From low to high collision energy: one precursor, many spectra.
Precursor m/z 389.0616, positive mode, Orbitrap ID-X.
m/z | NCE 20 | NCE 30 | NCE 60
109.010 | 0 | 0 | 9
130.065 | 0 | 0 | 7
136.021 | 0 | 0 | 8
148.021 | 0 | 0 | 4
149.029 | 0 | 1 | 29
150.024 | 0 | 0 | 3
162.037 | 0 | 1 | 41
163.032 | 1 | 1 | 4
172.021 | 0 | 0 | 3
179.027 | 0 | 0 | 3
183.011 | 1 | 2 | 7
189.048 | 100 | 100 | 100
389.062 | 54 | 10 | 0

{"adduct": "[M+H]+", "fragments": "189.048 C10H9N2S+; 162.037 C9H8NS+", "formula": "C18H16N2O4S2", "smiles": "CS(=O)(=O)c1cccc(C(=O)OC2CN(c3nc4ccccc4s3)C2)c1"}
